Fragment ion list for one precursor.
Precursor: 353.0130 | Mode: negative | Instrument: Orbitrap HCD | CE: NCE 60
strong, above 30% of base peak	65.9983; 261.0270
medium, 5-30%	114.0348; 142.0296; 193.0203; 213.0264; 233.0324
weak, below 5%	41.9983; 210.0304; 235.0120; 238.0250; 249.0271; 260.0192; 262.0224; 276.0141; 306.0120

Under [M-H]-, neutral M equals 353.0130 + 1.0073 = 354.0203 Da.
77 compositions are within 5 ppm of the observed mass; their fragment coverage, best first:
C13H5F3N4O5 -2.6 ppm, 100%
C9H18ClF2N2O2PS2 -0.3 ppm, 99%
C11H16ClN2O5PS -0.9 ppm, 99%
C10H12ClFN4O5S +0.5 ppm, 97%
Peak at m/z 238.0250: consistent with C12H4N3O3- from C13H5F3N4O5, impossible for C11H16ClN2O5PS.
Formula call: C13H5F3N4O5 | -2.6 ppm | RDBE 12
Product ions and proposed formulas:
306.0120 C13H3F3N3O3-, loss of HNO2
262.0224 C12H3F3N3O-, loss of CHNO4
261.0270 C13H4F3N2O-, loss of N2O4
238.0250 C12H4N3O3-, loss of CF3NO2
233.0324 C12H4F3N2-, loss of CN2O5
210.0304 C11H4N3O2-, loss of C2F3NO3
41.9983 CNO-, loss of C12H4F3N3O4; cyanate
Here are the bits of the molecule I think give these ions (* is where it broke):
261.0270 *c1cccc(-c2[nH]c(=O)c(C#N)c(C(F)(F)F)c2*)c1
Hit: SynuClean-D, C13H5F3N4O5, N#Cc1c(C(F)(F)F)c([N+](=O)[O-])c(-c2cccc([N+](=O)[O-])c2)[nH]c1=O
Caveat: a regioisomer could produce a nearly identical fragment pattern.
